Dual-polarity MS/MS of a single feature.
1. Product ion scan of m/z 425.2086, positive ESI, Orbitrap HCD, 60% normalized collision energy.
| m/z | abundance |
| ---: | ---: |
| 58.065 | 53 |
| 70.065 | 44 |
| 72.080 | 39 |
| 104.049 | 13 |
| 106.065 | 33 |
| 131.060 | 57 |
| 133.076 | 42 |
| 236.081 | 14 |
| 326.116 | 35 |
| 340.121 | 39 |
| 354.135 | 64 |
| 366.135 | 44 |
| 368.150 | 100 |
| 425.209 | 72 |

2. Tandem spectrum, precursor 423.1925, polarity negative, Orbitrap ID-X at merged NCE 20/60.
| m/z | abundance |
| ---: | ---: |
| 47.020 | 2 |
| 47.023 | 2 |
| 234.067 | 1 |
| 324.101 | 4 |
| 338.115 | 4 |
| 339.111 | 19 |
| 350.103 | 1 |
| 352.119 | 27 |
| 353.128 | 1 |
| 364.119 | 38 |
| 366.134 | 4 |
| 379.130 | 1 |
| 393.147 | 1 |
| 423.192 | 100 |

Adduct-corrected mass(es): 424.2013 from 425.2086 as [M+H]+; 424.1998 from 423.1925 as [M-H]-.
Q: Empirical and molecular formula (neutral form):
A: C25H24N6O
Q: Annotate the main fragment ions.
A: from the [M-H]- precursor, 366.134 C22H16N5O-, 364.119 C22H14N5O-, 352.119 C21H14N5O-, 339.111 C20H13N5O-, 324.101 C20H12N4O-
Q: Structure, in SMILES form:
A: CN1CCN(c2ccc3nc(-c4ccc5nc(-c6ccc(O)cc6)[nH]c5c4)[nH]c3c2)CC1
Q: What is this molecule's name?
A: Pibenzimol
